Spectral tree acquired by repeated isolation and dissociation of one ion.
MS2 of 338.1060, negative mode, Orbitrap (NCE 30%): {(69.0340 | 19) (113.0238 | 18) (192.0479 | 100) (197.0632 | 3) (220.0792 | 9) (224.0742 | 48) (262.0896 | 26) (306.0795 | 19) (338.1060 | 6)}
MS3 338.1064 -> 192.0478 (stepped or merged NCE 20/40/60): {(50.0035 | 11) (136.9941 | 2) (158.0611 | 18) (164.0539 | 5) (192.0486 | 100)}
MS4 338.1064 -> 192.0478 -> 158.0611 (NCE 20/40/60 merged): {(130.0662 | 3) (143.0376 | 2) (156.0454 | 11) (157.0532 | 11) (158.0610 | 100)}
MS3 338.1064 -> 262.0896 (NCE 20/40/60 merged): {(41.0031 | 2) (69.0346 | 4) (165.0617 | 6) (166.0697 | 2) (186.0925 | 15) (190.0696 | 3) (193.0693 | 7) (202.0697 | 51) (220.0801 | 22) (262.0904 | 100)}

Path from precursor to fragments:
C16H20NO5S- -(C6H10O4)-> C10H10NOS- -(H2S)-> C10H8NO-
C16H20NO5S- -(C2H4O3)-> C14H16NO2S-
{"adduct": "[M-H]-", "formula": "C16H21NO5S", "smiles": "COC(=O)c1c(NC(=O)CCCC(=O)O)sc2c1CCCCC2"}
